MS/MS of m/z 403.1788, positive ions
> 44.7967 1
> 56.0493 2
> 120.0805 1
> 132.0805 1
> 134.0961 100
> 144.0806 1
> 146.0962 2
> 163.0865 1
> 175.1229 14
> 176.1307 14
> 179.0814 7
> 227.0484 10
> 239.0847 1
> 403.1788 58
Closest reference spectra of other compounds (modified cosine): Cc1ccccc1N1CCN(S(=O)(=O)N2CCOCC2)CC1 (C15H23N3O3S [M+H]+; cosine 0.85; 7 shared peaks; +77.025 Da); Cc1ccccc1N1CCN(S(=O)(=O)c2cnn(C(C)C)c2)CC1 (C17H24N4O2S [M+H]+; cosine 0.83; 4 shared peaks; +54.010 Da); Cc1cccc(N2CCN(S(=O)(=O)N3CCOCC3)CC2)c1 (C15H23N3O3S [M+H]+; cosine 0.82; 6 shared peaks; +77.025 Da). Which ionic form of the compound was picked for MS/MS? [M+H]+. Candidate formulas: C17H32F2O4S2 (+1.3 ppm), C20H26N4O3S (-2.6 ppm), C14H31ClN4O5S (+2.9 ppm), C16H27F4N2O3P (+4.9 ppm); 61 CHNOPSFCl formulas within 5 ppm. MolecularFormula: C20H26N4O3S. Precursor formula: C20H27N4O3S+. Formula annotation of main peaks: 176.1307 C11H16N2+; 175.1229 C11H15N2+; 134.0961 C9H12N+. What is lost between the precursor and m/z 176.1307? C9H11N2O3S. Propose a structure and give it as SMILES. c1ccc(N2CCN(S(=O)(=O)c3cc4n(c3)CCCN(C)C4=O)CC2)c(C)c1. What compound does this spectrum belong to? 2-METHYL-8-{[4-(2-METHYLPHENYL)PIPERAZIN-1-YL]SULFONYL}-1H,2H,3H,4H,5H-PYRROLO[1,2-A][1,4]DIAZEPIN-1-ONE. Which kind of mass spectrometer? Orbitrap ID-X. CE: NCE 20/45/60 merged.
